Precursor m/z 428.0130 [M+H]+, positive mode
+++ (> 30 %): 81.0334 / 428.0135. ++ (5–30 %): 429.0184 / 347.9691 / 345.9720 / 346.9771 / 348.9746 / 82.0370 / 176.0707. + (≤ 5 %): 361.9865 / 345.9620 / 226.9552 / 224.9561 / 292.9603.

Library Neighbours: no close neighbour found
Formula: C20H14BrNO5
Groups: amide, benzene ring, furan, aryl bromide
Smiles: O=C(c1cc(=O)c2cc(Br)ccc2o1)N(Cc1ccco1)Cc1ccco1
Instrument: Bruker timsTOF Pro 2
Collision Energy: 20 eV
Ccs: 188.8
